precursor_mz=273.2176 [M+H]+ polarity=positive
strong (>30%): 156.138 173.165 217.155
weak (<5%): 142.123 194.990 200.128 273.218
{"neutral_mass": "272.2100", "formula": "C14H28N2O3", "neutral_losses": "C4H8 (butene) to 217.155; C5H8O2 (a Boc group, as isobutene + CO2) to 173.165", "rdbe": "2", "smiles": "CN(C(=O)OC(C)(C)C)C(CN)CC1CCCOC1", "instrument": "Orbitrap ID-X", "collision_energy": "20% (normalized)"}
